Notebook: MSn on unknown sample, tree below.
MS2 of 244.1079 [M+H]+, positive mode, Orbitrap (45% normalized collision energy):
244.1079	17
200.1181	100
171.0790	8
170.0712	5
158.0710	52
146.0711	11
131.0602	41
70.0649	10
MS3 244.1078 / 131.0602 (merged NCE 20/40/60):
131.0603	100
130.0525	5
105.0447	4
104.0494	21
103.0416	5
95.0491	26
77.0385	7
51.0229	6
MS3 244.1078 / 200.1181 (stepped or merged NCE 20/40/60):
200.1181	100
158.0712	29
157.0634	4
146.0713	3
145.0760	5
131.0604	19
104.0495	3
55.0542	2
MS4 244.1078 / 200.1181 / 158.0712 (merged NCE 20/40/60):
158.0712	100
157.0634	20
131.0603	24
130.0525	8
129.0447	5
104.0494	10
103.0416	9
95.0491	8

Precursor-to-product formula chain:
C13H14N3O2+, minus C5H7NO2 gives C8H7N2+
C13H14N3O2+, minus CO2 gives C12H14N3+, minus C3H6 gives C9H8N3+
FORMULA	C13H13N3O2
SMILES	O=C(O)C1CCCN1c1ncnc2ccccc12
NAME	1-(quinazolin-4-yl)pyrrolidine-2-carboxylic acid
